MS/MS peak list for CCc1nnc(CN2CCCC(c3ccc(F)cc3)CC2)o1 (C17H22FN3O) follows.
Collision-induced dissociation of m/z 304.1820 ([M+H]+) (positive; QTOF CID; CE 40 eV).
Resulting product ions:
70.065 2 C4H8N+
109.045 19 C7H6F+
133.046 2 C9H6F+
135.060 5 C9H8F+
147.062 5 C10H8F+
149.076 14 C10H10F+
163.091 6 C11H12F+
206.134 100 C13H17FN+
CCS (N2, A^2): 173.8
